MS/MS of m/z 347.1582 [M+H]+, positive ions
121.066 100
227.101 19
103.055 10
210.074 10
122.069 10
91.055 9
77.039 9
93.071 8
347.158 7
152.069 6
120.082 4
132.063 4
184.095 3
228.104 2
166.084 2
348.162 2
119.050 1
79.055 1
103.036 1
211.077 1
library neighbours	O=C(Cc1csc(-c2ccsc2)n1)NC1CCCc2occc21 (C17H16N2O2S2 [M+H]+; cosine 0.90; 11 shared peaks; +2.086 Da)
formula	C16H21F3N2O3
smiles	COC1(C(F)(F)F)CCN(C(=O)NC2CCCc3occc32)CC1
instrument	Bruker timsTOF Pro 2
collision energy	20/40/60 eV combined
ccs	175.9
